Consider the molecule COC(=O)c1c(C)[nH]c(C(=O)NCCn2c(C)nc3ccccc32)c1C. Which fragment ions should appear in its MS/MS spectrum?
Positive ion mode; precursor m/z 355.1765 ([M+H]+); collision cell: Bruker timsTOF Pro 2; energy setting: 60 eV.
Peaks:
92.050 [24] C6H6N+
120.045 [67] C7H6NO+
122.060 [31] C7H8NO+
133.077 [32] C8H9N2+
147.056 [21] C8H7N2O+
148.040 [47] C8H6NO2+
150.056 [14] C8H8NO2+
180.066 [100] C9H10NO3+
Ion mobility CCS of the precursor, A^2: 184.5
